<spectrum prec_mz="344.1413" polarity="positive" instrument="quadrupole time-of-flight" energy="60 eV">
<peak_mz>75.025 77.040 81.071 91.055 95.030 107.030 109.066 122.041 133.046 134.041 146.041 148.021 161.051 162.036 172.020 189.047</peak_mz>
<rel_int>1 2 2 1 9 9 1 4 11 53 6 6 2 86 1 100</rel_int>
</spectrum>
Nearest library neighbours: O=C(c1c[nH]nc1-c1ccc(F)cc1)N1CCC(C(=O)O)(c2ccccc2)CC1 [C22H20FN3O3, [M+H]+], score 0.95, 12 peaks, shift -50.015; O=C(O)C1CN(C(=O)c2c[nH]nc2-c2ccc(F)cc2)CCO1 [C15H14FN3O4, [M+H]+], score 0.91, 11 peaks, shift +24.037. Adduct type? [M+H]+. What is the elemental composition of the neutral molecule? C18H18FN3O3. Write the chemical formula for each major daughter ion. 189.047 C10H6FN2O+; 146.041 C9H5FN+; 95.030 C6H4F+. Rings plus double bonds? 11. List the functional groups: carboxylic acid; amide; benzene ring; piperidine; pyrazole; aryl fluoride. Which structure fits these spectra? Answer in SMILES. OC(=O)C1CC12CCN(C(=O)c1c[nH]nc1-c1ccc(F)cc1)CC2.
